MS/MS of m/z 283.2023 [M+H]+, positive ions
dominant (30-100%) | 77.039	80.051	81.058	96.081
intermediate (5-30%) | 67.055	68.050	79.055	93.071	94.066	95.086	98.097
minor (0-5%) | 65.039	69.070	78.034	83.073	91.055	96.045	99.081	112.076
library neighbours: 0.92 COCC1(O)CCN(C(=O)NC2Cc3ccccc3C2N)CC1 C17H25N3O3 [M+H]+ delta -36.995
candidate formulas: C15H26N2O3 (+2.4 ppm), C13H28F2N2S (+3.2 ppm), C8H23FN8O2 (+7.9 ppm), C15H29ClF2 (+8.6 ppm); 10 CHNOPSFCl formulas within 10 ppm
formula: C15H26N2O3
smiles: COCC1(O)CCN(C(=O)NCC2=CCCCC2)CC1
instrument: Bruker timsTOF Pro 2
collision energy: 60 eV
ccs: 171.9
